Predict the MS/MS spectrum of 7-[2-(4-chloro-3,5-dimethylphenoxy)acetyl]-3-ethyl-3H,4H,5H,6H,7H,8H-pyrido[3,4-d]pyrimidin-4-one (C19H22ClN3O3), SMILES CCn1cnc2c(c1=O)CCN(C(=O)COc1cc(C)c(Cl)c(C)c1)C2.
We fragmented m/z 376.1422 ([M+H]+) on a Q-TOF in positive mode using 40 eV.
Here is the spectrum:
# Peak m/z,Relative intensity
134.047,11
139.032,15
150.067,13
163.087,10
164.082,9
169.042,24
178.098,100
192.114,24
